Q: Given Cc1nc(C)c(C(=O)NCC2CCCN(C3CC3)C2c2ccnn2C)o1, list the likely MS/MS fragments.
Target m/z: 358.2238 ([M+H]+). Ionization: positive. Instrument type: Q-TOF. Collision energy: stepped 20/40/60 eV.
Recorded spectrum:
358.224 [40] 301.166 [100] 218.165 [18] 206.166 [17] 149.108 [17] 136.112 [40] 124.040 [33] 96.045 [33]
CCS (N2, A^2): 189.9
